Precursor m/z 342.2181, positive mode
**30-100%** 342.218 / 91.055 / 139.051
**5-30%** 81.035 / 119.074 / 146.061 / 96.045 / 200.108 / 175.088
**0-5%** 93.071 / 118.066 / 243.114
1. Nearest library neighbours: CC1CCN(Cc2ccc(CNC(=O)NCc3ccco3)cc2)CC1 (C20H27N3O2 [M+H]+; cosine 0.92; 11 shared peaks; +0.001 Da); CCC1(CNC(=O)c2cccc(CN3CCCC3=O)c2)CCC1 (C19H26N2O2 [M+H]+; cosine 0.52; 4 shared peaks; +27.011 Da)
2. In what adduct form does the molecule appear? [M+H]+
3. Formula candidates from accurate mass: C20H27N3O2 (+1.5 ppm), C17H31ClF3N (+3.3 ppm), C17H31N3O2S (-8.4 ppm), C12H28FN5O5 (+9.9 ppm); 29 CHNOPSFCl formulas within 10 ppm
4. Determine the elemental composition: C20H27N3O2
5. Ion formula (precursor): C20H28N3O2+
6. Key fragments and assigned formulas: 139.051 C6H7N2O2+; 91.055 C7H7+; 81.035 C5H5O+
7. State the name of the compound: 3-[(furan-2-yl)methyl]-1-({4-[(3-methylpiperidin-1-yl)methyl]phenyl}methyl)urea
8. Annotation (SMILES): CC1CCCN(Cc2ccc(CNC(=O)NCc3ccco3)cc2)C1
9. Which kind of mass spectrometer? Bruker timsTOF Pro 2
10. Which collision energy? 20/40/60 eV combined
11. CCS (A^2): 190.4
